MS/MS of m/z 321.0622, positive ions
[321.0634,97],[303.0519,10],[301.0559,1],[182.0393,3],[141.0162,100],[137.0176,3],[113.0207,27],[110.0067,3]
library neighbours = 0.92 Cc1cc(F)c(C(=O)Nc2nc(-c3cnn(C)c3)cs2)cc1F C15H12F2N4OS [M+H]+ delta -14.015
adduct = [M+H]+
neutral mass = 320.0543
formula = C14H10F2N4OS
fragments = 303.0519 C14H9F2N4S+; 113.0207 C6H3F2+
smiles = n1c(-c2cccs2)nc(NC(=O)c2ccc(F)cc2F)n1C
instrument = Bruker timsTOF Pro 2
collision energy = 20/40/60 eV combined
ccs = 167.2
